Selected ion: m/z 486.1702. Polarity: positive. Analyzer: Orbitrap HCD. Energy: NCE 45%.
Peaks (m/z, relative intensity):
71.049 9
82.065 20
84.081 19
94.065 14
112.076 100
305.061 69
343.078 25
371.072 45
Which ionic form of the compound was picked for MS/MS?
[M+H]+
Which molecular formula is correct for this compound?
C24H25ClFN5O3
In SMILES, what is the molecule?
CN(C)CC=CC(=O)Nc1cc2c(Nc3ccc(F)c(Cl)c3)ncnc2cc1OC1CCOC1
Putative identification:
Afatinib
